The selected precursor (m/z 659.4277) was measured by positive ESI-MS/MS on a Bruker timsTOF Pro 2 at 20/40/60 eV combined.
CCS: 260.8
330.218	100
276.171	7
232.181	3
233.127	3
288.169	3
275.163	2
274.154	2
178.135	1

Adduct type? [2M+H]+
Which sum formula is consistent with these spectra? C19H27N3O2
What's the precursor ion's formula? C38H55N6O4+
Please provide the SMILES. O=C(Nc1cccc(N2CCN(CC3CC3)CC2)c1)C1CCCO1
Record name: N-{3-[4-(cyclopropylmethyl)piperazin-1-yl]phenyl}oxolane-2-carboxamide
